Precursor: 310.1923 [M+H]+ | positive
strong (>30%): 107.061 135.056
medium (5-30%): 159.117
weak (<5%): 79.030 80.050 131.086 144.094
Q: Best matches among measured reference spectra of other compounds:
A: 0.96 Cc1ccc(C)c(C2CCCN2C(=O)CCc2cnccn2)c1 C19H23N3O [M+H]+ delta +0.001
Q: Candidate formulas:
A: C11H25ClFN7 (+2.0 ppm), C19H23N3O (+2.9 ppm), C9H24FN9S (-3.0 ppm), C13H25F2N3O3 (-4.4 ppm); 14 CHNOPSFCl formulas within 10 ppm
Q: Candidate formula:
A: C19H23N3O
Q: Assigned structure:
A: Cc1ccc(C2CCCN2C(=O)CCc2ncccn2)cc1C
Q: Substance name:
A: 1-[2-(3,4-dimethylphenyl)pyrrolidin-1-yl]-3-(pyrimidin-2-yl)propan-1-one
Q: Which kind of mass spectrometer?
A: Bruker timsTOF Pro 2
Q: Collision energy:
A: 40 eV
Q: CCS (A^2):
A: 177.9
